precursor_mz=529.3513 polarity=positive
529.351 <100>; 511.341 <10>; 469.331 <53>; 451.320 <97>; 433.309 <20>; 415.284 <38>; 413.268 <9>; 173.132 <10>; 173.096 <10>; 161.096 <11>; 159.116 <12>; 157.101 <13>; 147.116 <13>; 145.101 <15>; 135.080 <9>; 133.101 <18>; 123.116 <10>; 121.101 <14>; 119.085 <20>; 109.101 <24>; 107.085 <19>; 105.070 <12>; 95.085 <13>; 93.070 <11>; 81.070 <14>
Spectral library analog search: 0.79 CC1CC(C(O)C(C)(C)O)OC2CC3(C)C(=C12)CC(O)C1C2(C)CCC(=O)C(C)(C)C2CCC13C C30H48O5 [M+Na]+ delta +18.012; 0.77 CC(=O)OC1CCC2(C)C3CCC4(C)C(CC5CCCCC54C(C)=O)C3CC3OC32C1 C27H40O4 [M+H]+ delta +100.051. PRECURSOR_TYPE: [M+H]+. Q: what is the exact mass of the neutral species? 528.3451. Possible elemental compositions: C30H50F2O3S (-1.6 ppm), C32H48O6 (-2.0 ppm), C33H44N4O2 (-4.5 ppm); 62 CHNOPSFCl formulas within 5 ppm. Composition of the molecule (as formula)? C32H48O6. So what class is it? Lipids and lipid-like molecules / Prenol lipids. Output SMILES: CC(=O)OC(CC(C)C1=C2CC(O)C3C4(C)CCC(=O)C(C)(C)C4CCC3(C)C2(C)CC1=O)C1OC1(C)C. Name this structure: Alisol C monoacetate. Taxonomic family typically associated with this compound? Alismataceae. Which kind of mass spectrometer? Orbitrap ID-X, MSn scans merged into one pseudo-MS2. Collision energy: stepped or merged NCE 20/30/40/60.
